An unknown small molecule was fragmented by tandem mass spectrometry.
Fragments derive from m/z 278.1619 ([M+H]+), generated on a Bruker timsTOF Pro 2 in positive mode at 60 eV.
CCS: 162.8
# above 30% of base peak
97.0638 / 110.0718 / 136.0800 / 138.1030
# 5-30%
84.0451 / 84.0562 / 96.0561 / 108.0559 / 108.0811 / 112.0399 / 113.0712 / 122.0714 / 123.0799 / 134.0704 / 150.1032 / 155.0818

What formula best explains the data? C13H19N5O2. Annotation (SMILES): CN1C(=O)CC(N2CCCC(c3nncn3C)C2)C1=O.
